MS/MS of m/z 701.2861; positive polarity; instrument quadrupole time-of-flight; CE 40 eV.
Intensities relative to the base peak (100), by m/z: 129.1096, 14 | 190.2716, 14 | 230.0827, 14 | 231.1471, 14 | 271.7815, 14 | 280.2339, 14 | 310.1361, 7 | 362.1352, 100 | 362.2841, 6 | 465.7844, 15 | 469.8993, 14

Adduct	[2M+Na]+
Neutral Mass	339.1482
Formula	C17H22FNO5
Smiles	C(CC(=O)O)N(CC1CCCO1)C(=O)c1ccc(F)c(COC)c1
Name	3-{1-[4-fluoro-3-(methoxymethyl)phenyl]-N-[(oxolan-2-yl)methyl]formamido}propanoic acid
